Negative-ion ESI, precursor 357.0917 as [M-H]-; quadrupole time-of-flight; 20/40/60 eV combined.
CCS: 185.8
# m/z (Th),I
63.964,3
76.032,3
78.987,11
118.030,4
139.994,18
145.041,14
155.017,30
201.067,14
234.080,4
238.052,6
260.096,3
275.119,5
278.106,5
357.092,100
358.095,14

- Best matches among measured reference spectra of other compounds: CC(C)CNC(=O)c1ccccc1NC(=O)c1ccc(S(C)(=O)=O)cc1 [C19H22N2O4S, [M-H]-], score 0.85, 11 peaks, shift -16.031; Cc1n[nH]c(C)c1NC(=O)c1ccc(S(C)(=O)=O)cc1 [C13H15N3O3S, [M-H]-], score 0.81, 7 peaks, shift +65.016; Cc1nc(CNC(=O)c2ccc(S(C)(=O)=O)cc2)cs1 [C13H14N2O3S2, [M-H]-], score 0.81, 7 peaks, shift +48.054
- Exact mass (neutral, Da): 358.0987
- Possible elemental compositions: C18H18N2O4S (+0.7 ppm), C14H17F2N4O3P (-4.6 ppm), C10H19FN4O7S (+8.7 ppm); 115 CHNOPSFCl formulas within 10 ppm
- Which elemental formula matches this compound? C18H18N2O4S
- Double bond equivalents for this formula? 11
- SMILES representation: CS(=O)(=O)c1ccc(C(=O)Nc2ccccc2C(=O)NC2CC2)cc1
